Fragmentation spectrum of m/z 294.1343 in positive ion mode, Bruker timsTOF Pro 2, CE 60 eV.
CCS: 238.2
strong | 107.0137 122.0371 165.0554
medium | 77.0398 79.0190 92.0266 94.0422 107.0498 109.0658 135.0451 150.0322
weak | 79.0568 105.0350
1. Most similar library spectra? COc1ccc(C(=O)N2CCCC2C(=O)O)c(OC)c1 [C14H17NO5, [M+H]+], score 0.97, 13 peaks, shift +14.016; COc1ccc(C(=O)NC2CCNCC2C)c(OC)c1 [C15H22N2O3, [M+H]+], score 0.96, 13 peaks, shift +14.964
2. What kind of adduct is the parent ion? [M+H]+
3. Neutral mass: 293.1263
4. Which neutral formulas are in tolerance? C12H20FNO6 (-1.5 ppm), C15H19NO5 (+2.4 ppm), C9H20N5O4P (+5.9 ppm), C8H16FN7O4 (+7.7 ppm); 23 CHNOPSFCl formulas within 10 ppm
5. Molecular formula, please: C15H19NO5
6. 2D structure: C(=O)(c1ccc(OC)cc1OC)N1CCCCC1C(=O)O
7. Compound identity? 1-(2,4-dimethoxybenzoyl)piperidine-2-carboxylic acid
